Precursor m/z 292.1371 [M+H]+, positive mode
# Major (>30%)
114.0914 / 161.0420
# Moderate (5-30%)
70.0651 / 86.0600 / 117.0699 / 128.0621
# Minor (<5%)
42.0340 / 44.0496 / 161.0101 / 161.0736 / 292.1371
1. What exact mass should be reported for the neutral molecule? 291.1293
2. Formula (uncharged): C16H21NO2S
3. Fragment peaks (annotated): 161.0420 C10H9S+; 114.0914 C6H12NO+; 86.0600 C4H8NO+
4. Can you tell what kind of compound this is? Organoheterocyclic compounds > Benzothiophenes > 1-benzothiophenes
5. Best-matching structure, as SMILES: OC1CN(CCCOCCc2ccc3sccc3c2)C1
6. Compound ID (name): Edonerpic
7. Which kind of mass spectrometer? Orbitrap ID-X
8. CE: 45% (normalized)
